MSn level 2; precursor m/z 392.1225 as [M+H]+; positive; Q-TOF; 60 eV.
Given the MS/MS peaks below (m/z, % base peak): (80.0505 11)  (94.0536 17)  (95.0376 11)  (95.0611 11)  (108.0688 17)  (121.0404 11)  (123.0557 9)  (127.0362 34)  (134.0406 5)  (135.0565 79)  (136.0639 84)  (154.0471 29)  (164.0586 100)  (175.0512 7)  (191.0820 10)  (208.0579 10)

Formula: C19H16F3N3O3
Smiles: O=C1COc2cc(NC3CCN(c4ccccc4C(F)(F)F)C3=O)ccc2N1
Name: 7-({2-oxo-1-[2-(trifluoromethyl)phenyl]pyrrolidin-3-yl}amino)-3,4-dihydro-2H-1,4-benzoxazin-3-one
